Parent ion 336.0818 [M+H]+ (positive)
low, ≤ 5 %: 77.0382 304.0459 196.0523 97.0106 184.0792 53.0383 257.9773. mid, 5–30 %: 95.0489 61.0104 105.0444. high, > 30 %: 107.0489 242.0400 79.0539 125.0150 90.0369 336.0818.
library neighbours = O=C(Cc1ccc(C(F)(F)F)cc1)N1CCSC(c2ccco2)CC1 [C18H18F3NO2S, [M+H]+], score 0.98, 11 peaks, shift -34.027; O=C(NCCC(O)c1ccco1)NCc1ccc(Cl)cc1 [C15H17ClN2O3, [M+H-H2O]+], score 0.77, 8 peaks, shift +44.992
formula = C17H18ClNO2S
fragments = 242.0400 C11H13ClNOS+, 125.0150 C7H6Cl+, 107.0489 C7H7O+, 90.0369 C3H8NS+, 79.0539 C6H7+
diagnostic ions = 125.0150 = chlorobenzyl; 77.0382 = phenyl
smiles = O=C(Cc1ccccc1Cl)N1CCSC(c2ccco2)CC1
instrument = Orbitrap ID-X
collision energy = stepped or merged NCE 15/20/30/60
